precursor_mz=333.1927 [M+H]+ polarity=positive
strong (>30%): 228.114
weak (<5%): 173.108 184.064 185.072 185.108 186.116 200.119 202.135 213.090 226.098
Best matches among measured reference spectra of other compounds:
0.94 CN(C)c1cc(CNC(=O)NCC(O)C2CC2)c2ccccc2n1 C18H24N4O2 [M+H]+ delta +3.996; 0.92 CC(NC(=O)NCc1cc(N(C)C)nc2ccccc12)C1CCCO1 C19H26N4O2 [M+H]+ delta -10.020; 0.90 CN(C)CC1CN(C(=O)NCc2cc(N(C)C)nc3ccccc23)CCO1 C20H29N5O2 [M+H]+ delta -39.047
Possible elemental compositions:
C17H24N4O3 (+1.8 ppm), C12H25ClN8O (+4.3 ppm), C11H26F2N4O5 (-5.1 ppm), C15H21FN8 (-5.7 ppm); 26 CHNOPSFCl formulas within 10 ppm
Molecular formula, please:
C17H24N4O3
Determine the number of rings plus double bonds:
8
Known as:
3-(1,3-dihydroxy-2-methylpropan-2-yl)-1-{[2-(dimethylamino)quinolin-4-yl]methyl}urea
Give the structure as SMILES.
CN(C)c1cc(CNC(=O)NC(C)(CO)CO)c2ccccc2n1
Instrument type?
Bruker timsTOF Pro 2
Collision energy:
40 eV
Collision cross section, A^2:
181.7
